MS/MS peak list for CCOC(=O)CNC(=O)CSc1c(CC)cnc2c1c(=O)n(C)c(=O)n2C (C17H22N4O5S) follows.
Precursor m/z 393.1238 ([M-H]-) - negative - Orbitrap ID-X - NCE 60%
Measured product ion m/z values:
mass/charge | Relative intensity | assignment
250.0660 | 999 | C11H12N3O2S-
207.0600 | 625 | 
193.0444 | 444 | 
230.0941 | 279 | 
232.1088 | 86 | 
